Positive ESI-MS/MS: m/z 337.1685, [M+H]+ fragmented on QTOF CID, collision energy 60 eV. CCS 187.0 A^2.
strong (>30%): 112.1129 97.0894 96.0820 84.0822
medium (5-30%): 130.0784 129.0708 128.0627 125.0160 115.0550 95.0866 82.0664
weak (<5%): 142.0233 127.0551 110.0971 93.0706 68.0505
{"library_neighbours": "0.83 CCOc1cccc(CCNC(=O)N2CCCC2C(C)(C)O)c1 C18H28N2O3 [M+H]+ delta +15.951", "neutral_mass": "336.1605", "formula": "C18H25ClN2O2", "fragments": "112.1129 C7H14N+, 97.0894 C6H11N+, 96.0820 C6H10N+", "groups": "alcohol; urea; benzene ring; pyrrolidine; aryl chloride", "smiles": "CC(C)(O)C1CCCN1C(=O)NC1CC(c2ccccc2Cl)C1"}
